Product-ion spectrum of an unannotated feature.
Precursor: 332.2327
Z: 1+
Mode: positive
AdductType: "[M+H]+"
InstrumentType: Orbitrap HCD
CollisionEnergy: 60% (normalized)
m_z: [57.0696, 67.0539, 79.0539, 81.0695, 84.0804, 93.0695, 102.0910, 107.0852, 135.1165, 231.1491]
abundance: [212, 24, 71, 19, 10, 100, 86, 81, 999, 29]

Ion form [M+H]+; neutral M computed as 332.2327 - 1.0073 = 331.2254.
6 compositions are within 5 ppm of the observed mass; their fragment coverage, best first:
C19H29N3O2 -1.7 ppm, 100%
C12H26FN9O +3.0 ppm, 100%
C14H30ClN7 +0.9 ppm, 95%
C12H29N9S -3.7 ppm, 93%
C9H27F2N9O2 -0.5 ppm, 81%
Result: C19H29N3O2 (-1.7 ppm, RDBE 7). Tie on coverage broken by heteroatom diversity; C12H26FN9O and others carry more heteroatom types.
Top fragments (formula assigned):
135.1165 C10H15+, loss of C9H15N3O2
107.0852 C8H11+, loss of C11H19N3O2
102.0910 C5H12NO+, loss of C14H18N2O
93.0695 C7H9+, loss of C12H21N3O2
79.0539 C6H7+, loss of C13H23N3O2
57.0696 C4H9+, loss of C15H21N3O2; butyl cation
Best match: CC(C)(C)C(=O)NCCc1nc(C23CC4CC(CC(C4)C2)C3)no1 [C19H29N3O2]
